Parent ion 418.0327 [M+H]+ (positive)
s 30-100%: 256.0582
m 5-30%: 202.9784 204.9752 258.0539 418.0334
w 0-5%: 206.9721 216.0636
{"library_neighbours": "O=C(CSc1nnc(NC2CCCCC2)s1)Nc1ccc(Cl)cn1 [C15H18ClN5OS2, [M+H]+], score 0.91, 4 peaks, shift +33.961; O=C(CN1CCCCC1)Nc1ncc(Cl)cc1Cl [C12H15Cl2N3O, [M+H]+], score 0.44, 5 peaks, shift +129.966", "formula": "C15H17Cl2N5OS2", "fragments": "256.0582 C10H14N3OS2+", "rdbe": "9", "smiles": "O=C(CSc1nnc(NC2CCCCC2)s1)Nc1ncc(Cl)cc1Cl", "name": "2-{[5-(cyclohexylamino)-1,3,4-thiadiazol-2-yl]sulfanyl}-N-(3,5-dichloropyridin-2-yl)acetamide", "instrument": "Bruker timsTOF Pro 2", "collision_energy": "20 eV", "ccs": "198.8"}
